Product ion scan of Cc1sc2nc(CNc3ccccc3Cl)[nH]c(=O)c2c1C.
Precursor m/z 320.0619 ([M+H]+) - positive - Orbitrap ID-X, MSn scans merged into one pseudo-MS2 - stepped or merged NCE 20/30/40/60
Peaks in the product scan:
320.062 | 186 C15H15ClN3OS+; 193.043 | 881 C9H9N2OS+; 184.043 | 117; 166.032 | 999; 151.032 | 74 C7H7N2S+; 138.037 | 114; 123.014 | 40; 111.026 | 111; 104.049 | 59 C7H6N+; 97.011 | 56; 94.065 | 80 C6H8N+; 92.049 | 51 C6H6N+; 77.038 | 65 C6H5+; 67.054 | 63; 65.038 | 77; 58.995 | 61
